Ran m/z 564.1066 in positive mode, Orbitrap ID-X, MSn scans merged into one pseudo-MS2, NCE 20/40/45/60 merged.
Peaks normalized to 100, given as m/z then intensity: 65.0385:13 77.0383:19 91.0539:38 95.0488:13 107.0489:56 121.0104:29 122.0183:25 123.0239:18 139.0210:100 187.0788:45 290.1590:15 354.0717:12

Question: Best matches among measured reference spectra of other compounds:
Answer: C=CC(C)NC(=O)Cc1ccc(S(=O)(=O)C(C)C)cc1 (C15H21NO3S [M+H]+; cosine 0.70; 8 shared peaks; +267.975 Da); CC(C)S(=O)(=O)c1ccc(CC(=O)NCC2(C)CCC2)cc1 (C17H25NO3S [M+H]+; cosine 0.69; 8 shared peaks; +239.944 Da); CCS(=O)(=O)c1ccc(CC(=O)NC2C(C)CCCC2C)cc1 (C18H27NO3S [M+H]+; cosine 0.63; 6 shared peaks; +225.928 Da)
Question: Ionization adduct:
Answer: [M+H]+
Question: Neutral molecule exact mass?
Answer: 563.1001
Question: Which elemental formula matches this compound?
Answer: C25H20F7NO4S
Question: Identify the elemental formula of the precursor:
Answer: C25H21F7NO4S+
Question: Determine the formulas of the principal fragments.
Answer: 139.0210 C7H7OS+; 122.0183 C7H6S+; 121.0104 C7H5S+; 91.0539 C7H7+; 77.0383 C6H5+
Question: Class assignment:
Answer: Benzenoids > Benzene and substituted derivatives > Biphenyls and derivatives
Question: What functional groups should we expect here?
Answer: amide; sulfone; alcohol; benzene ring; trifluoromethyl; aryl fluoride
Question: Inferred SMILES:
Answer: FC(F)(F)C(O)(c1ccc(-c2ccc(NC(=O)Cc3ccc(S(=O)(=O)CC)cc3)cc2)c(F)c1)C(F)(F)F
